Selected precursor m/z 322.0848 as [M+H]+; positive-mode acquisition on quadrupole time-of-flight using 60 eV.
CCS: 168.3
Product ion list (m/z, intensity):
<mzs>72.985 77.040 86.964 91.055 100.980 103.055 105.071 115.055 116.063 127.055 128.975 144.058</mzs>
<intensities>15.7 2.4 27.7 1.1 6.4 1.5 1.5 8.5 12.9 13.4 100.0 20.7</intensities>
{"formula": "C16H16ClNO4", "smiles": "COc1cccc(C2CC(O)CN2C(=O)c2ccoc2Cl)c1"}
